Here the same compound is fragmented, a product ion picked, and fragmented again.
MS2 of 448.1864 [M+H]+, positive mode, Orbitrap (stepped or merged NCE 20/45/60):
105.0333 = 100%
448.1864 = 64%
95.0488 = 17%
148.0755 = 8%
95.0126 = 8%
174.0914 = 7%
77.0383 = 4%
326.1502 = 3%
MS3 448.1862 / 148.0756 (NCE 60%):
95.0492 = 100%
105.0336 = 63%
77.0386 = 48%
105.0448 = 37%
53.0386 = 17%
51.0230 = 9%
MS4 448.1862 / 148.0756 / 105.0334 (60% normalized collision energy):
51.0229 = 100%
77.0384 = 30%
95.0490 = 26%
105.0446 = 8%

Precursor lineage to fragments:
C25H26N3O5+, minus C16H16N2O4 gives C9H10NO+, minus C2H5N gives C7H5O+
1. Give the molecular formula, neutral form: C25H25N3O5
2. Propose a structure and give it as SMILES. CCOC(=O)c1ccc(N2CCN(C(=O)c3ccccc3)CC2)c(NC(=O)c2ccco2)c1
